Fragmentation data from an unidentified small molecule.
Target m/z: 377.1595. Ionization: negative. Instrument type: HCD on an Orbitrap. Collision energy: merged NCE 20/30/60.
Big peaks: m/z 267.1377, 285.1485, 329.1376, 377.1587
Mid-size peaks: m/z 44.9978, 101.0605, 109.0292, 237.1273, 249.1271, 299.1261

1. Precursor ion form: [M-H]-
2. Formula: C20H26O7
3. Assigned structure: CC1CC2OCC3(O)CCC(O)C(C14CC(c1ccoc1)OC4=O)C23CO
4. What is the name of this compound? challenge-201
